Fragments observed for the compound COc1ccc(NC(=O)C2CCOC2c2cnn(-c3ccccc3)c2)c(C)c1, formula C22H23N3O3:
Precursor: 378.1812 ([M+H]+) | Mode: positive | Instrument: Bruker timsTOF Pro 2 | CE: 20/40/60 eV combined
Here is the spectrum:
tall (above 30% of base peak):
378.183
medium (5-30%):
136.077, 197.109, 215.119
short (below 5%):
93.058, 104.050, 121.055, 164.072, 170.097, 182.085, 183.092, 216.111
